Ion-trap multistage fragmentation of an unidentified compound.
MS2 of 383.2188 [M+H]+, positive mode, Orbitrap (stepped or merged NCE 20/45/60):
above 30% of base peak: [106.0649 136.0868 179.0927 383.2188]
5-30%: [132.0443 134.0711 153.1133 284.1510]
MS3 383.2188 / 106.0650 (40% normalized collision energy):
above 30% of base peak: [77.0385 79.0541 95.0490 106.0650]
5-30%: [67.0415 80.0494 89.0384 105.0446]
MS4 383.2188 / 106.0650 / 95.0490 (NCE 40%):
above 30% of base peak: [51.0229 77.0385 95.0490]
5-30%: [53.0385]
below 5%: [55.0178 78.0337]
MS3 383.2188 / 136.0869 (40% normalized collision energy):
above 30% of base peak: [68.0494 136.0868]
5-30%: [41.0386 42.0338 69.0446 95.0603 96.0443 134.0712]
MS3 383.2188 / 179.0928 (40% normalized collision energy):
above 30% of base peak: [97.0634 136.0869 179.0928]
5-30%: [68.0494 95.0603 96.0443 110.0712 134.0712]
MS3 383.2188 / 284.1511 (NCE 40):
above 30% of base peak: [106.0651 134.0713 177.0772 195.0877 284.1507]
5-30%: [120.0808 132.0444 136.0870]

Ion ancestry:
C20H27N6O2+, minus C13H19N5O2 gives C7H8N+
C20H27N6O2+, minus C13H17N3O2 gives C7H10N3+
C20H27N6O2+, minus C12H16N2O gives C8H11N4O+
C20H27N6O2+, minus C5H9NO gives C15H18N5O+
Molecular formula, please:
C20H26N6O2
SMILES:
Cc1nnc2n1CC(NC(=O)Nc1cccc(CN3CCCCC3=O)c1)CC2
